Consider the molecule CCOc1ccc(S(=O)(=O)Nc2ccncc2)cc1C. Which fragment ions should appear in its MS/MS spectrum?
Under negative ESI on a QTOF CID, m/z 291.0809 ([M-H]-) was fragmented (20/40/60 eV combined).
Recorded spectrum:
strong (>30%): 198.080 262.042 [C12H10N2O3S-] 291.082 [C14H15N2O3S-]
medium (5-30%): 106.043 [C7H6O-] 122.038 171.069 197.072
weak (<5%): 182.049
CCS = 170.7
